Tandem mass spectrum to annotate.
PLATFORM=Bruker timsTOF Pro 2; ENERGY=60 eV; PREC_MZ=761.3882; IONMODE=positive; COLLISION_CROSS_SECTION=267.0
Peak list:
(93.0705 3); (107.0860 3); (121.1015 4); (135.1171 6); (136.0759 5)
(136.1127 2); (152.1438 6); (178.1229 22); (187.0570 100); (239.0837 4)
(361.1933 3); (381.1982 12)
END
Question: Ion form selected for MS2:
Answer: [2M+H]+
Question: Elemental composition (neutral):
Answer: C20H26F2N2O3
Question: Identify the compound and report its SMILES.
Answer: COc1ccc(CNC(=O)N2CC3(CC=CC3)C2C(C)C)cc1OC(F)F
Question: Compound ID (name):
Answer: N-{[3-(difluoromethoxy)-4-methoxyphenyl]methyl}-1-(propan-2-yl)-2-azaspiro[3.4]oct-6-ene-2-carboxamide
